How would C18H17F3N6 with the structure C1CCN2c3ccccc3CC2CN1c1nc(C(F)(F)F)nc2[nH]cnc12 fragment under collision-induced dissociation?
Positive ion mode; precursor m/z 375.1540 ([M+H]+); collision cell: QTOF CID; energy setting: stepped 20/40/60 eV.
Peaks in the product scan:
117.060; 7 / 118.065; 10 / 130.066; 12 / 131.073; 11 / 132.080; 7 / 144.081; 32 / 146.097; 71 / 196.044; 15 / 216.050; 40 / 230.065; 11 / 244.081; 28 / 375.154; 100
CCS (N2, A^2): 176.5
